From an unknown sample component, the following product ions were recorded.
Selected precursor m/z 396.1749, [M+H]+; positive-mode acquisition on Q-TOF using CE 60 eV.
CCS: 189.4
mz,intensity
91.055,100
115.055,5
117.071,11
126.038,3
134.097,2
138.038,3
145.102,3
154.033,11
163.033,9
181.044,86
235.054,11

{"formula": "C22H25N3O2S", "smiles": "c12c(C)c(C)sc1ncn(CCC(=O)NCC1(c3ccccc3)CCC1)c2=O"}
